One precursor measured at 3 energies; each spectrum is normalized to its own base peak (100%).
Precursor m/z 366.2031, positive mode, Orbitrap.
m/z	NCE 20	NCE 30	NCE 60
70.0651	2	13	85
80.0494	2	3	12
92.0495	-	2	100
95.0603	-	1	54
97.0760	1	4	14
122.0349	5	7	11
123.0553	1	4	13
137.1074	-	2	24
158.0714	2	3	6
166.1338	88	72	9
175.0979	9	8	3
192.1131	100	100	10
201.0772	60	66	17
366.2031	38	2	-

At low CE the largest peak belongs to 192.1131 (C10H14N3O+); by high CE, 92.0495 (C6H6N+) is largest.
{"adduct": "[M+H]+", "formula": "C19H23N7O", "smiles": "Cn1nccc1C1CCCN(C(=O)Nc2ccn(Cc3ccncc3)n2)C1"}
